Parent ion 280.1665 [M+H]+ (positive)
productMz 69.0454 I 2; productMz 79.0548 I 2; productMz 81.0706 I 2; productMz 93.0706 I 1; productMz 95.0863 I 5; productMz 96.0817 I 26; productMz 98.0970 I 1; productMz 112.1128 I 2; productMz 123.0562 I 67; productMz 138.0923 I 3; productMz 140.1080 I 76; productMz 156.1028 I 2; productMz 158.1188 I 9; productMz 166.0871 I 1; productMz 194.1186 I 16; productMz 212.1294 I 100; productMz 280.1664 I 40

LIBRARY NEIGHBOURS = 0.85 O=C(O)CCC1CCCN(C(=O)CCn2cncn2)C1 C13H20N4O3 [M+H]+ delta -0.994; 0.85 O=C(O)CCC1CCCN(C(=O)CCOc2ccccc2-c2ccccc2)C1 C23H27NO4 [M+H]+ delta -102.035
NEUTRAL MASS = 279.1583
FORMULA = C14H21N3O3
SMILES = O=C(O)CC1CCCN(C(=O)CCn2cccn2)CC1
NAME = 2-{1-[3-(1H-pyrazol-1-yl)propanoyl]azepan-4-yl}acetic acid
INSTRUMENT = Bruker timsTOF Pro 2
COLLISION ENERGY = stepped 20/40/60 eV
